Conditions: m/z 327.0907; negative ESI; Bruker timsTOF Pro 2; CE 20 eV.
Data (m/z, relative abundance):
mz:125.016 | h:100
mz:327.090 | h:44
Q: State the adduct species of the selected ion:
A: [M-H]-
Q: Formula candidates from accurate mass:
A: C18H17ClN2O2 (+0.4 ppm), C15H21Cl2F3 (+2.2 ppm), C9H10F2N10O2 (+7.2 ppm), C14H23Cl2FO3 (-8.7 ppm); 70 CHNOPSFCl formulas within 10 ppm
Q: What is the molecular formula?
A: C18H17ClN2O2
Q: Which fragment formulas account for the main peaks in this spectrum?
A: 125.016 C7H6Cl-
Q: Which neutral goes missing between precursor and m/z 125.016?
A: C11H10N2O2
Q: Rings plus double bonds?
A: 11
Q: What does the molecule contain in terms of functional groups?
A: amide; lactam; benzene ring; aryl chloride
Q: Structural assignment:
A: CN1C(=O)CCc2cc(NC(=O)Cc3ccc(Cl)cc3)ccc21
